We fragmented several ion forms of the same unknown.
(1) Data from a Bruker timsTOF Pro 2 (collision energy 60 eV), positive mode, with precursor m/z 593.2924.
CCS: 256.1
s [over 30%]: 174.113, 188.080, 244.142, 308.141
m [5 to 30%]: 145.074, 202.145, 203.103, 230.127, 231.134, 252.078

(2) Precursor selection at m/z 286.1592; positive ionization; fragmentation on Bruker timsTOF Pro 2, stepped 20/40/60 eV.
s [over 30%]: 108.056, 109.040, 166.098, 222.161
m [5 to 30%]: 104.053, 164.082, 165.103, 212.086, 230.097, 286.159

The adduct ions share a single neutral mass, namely 285.1516 from 593.2924 as [2M+Na]+, 285.1519 from 286.1592 as [M+H]+.
1. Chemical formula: C13H23N3O2S
2. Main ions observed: from the [M+H]+ precursor, 222.161 C12H20N3O+; 212.086 C9H14N3OS+; 166.098 C8H12N3O+; 109.040 C5H5N2O+; 108.056 C5H6N3+
3. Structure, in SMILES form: Cc1cc(C(=O)NC(C)CS(C)=O)nn1C(C)(C)C
